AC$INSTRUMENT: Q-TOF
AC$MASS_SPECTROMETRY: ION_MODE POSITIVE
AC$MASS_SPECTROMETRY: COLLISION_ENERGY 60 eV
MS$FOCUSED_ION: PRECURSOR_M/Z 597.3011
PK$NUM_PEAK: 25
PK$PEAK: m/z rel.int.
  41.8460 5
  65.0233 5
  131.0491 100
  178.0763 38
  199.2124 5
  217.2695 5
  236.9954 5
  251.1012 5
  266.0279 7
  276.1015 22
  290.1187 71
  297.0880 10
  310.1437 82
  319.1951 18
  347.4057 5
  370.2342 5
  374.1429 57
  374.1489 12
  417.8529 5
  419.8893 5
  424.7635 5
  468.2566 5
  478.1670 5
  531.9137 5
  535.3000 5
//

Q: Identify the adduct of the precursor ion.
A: [2M+Na]+
Q: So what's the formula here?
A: C14H25NO3S
Q: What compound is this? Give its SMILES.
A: CC1CCC2(CCN(S(=O)(=O)C3CCOC3C)C2)C1
